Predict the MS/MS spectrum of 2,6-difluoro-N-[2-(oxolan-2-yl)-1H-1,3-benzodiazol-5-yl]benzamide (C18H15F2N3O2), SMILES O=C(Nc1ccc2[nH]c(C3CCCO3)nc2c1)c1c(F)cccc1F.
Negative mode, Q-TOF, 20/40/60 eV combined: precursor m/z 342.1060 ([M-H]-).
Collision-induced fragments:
| m/z | relative abundance | label |
| --- | --- | --- |
| 93.0151 | 14 | C6H2F- |
| 113.0209 | 8 | C6H3F2- |
| 223.0543 | 8 |  |
| 228.0755 | 8 |  |
| 266.0728 | 7 |  |
| 292.0893 | 27 | C17H11FN3O- |
| 322.1007 | 41 | C18H13FN3O2- |
| 342.1062 | 100 | C18H14F2N3O2- |
